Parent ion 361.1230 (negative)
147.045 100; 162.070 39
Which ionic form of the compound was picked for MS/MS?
[M-H]-
Neutral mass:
362.1300
Identify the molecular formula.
C18H22N2O4S
Functional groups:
carboxylic acid, methoxy, tertiary amine, benzene ring, thiazole
Structure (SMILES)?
COc1cc2c(cc1OC)C(CC(=O)O)N(Cc1cnc(C)s1)CC2
Which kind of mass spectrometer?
Bruker timsTOF Pro 2
CE:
40 eV
Collision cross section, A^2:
213.4
